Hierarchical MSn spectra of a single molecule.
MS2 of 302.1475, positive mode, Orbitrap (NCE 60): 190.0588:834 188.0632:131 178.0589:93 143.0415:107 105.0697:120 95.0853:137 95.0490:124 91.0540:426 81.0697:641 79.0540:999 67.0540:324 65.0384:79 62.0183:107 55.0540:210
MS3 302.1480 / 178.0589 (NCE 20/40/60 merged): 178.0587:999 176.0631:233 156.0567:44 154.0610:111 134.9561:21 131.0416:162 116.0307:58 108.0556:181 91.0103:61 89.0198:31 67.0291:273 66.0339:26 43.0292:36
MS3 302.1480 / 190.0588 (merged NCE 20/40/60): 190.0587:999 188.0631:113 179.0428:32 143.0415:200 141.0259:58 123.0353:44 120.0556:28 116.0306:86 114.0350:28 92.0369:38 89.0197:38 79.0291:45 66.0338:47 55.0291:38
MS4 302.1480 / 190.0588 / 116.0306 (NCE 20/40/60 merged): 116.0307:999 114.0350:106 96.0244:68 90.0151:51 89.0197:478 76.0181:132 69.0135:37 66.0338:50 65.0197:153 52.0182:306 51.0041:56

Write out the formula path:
C14H19F3N3O+, minus C8H12O gives C6H7F3N3+
C14H19F3N3O+, minus C7H12O gives C7H7F3N3+
- Ion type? [M+H]+
- What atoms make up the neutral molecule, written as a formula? C14H18F3N3O
- What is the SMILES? Cc1cc(C(F)(F)F)nc(N2CCCC23CCOCC3)n1
